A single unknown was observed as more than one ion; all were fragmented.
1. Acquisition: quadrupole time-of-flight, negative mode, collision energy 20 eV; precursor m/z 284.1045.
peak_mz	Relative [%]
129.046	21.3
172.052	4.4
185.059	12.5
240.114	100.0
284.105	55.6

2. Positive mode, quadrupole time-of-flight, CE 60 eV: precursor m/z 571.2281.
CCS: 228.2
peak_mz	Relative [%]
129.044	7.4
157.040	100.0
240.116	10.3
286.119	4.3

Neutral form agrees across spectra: 285.1118 from 284.1045 as [M-H]-; 285.1104 from 571.2281 as [2M+H]+.
{"formula": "C15H15N3O3", "fragments": "from the [M-H]- precursor, 240.114 C14H14N3O-; 172.052 C9H6N3O-; 129.046 C8H5N2-", "smiles": "CC1(C(=O)O)CCN(C(=O)c2ccc3nccnc3c2)C1"}
